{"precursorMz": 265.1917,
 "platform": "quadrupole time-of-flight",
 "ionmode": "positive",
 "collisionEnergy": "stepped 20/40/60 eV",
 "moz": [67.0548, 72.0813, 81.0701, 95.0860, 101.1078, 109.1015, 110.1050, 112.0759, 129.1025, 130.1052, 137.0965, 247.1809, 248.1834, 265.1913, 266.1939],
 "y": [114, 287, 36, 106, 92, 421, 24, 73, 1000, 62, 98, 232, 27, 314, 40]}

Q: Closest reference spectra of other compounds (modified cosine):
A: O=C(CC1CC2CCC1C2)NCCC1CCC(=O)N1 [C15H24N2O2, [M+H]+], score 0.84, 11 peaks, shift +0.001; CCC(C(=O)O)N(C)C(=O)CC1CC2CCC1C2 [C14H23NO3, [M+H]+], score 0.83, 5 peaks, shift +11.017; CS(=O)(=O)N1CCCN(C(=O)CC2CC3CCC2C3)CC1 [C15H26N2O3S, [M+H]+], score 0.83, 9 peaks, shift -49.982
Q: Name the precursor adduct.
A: [M+H]+
Q: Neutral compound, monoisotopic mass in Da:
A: 264.1838
Q: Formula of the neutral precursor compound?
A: C15H24N2O2
Q: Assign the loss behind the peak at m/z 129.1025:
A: C9H12O
Q: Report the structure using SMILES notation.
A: CC1(C)CNC(=O)C1NC(=O)CC1CC2CCC1C2
